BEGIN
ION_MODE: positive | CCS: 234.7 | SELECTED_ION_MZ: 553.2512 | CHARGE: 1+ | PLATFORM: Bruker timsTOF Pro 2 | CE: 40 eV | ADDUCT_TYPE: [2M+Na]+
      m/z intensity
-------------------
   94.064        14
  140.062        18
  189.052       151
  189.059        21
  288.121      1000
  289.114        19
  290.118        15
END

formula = C14H19NO4
precursor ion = C28H38N2NaO8+
groups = carboxylic acid, amide, benzene ring
smiles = CCOc1ccccc1C(=O)NC(C(=O)O)C(C)C
